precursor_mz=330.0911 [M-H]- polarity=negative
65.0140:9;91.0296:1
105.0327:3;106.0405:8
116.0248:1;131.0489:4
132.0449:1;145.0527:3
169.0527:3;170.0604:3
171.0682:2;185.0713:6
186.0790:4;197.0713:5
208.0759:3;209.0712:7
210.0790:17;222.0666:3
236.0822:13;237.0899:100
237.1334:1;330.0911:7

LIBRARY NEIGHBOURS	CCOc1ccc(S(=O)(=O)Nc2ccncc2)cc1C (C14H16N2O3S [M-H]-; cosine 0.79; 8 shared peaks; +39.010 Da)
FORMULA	C16H17N3O3S
PRECURSOR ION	C16H16N3O3S-
FRAGMENTS	131.0489 C7H5N3-
SMILES	c1c(NS(=O)(=O)c2ccc(OCC)c(C)c2)ccn2nccc12
INSTRUMENT	Orbitrap ID-X
COLLISION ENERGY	45% (normalized)
